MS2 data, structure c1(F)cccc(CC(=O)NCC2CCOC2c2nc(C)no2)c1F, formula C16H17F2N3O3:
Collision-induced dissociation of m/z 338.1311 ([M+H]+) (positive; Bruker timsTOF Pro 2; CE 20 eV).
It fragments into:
30-100%	338.131 [C16H18F2N3O3+]
5-30%	83.050 [C5H7O+], 126.056, 155.082 [C7H11N2O2+], 167.082, 184.109, 254.099 [C13H14F2NO2+], 320.122 [C16H16F2N3O2+]
Ion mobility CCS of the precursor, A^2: 172.8
